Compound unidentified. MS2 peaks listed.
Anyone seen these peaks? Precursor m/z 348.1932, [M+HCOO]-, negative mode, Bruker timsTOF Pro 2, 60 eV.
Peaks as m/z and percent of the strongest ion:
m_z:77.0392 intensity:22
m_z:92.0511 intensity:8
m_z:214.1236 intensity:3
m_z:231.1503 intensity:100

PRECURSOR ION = C18H26N3O4-
FORMULA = C17H25N3O2
GROUPS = amide, urea, benzene ring
SMILES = CC(NC(=O)C1(NC(=O)NCC)CCCC1)c1ccccc1
NAME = 1-[(ethylcarbamoyl)amino]-N-(1-phenylethyl)cyclopentane-1-carboxamide
